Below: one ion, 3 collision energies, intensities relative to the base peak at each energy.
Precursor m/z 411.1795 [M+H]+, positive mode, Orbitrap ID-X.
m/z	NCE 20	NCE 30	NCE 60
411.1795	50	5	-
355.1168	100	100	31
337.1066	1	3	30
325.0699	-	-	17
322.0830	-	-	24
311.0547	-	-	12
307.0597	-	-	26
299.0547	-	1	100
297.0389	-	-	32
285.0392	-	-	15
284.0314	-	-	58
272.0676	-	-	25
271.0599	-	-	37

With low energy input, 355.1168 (C20H19O6+) is the prominent product ion; with high energy input, 299.0547 (C16H11O6+) is.
1. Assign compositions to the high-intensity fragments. 355.1168 C20H19O6+, 337.1066 C20H17O5+, 325.0699 C18H13O6+, 322.0830 C19H14O5+, 311.0547 C17H11O6+, 307.0597 C18H11O5+, 299.0547 C16H11O6+, 297.0389 C16H9O6+
2. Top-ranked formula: C24H26O6
3. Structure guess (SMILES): COc1c(O)cc2oc3cc(O)c4c(c3c(=O)c2c1CC=C(C)C)OC(C)(C)CC4
4. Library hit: 1-Isomangostin
5. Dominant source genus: Garcinia
